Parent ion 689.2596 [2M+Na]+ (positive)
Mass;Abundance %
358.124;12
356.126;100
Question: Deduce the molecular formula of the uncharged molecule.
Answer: C16H20ClN5O
Question: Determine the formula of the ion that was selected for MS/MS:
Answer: C32H40Cl2N10NaO2+
Question: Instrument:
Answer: Bruker timsTOF Pro 2
Question: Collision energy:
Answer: 20 eV
Question: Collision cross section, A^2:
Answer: 244.6
